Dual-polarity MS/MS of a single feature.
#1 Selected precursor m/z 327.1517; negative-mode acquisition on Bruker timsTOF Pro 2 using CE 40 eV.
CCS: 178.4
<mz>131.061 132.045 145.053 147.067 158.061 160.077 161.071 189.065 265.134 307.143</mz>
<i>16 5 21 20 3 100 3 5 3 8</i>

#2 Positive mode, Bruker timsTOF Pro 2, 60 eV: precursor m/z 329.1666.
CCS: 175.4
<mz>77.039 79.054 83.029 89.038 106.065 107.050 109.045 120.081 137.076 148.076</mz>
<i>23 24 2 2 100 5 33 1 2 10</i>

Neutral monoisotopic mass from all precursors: 328.1590 from 327.1517 as [M-H]-, 328.1593 from 329.1666 as [M+H]+.
1. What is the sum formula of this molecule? C19H21FN2O2
2. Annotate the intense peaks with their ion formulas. from the [M+H]+ precursor, 148.076 C9H10NO+, 109.045 C7H6F+, 106.065 C7H8N+, 79.054 C6H7+, 77.039 C6H5+
3. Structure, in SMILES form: CC(=O)Nc1cccc(CNC(=O)C(C)(C)c2ccccc2F)c1
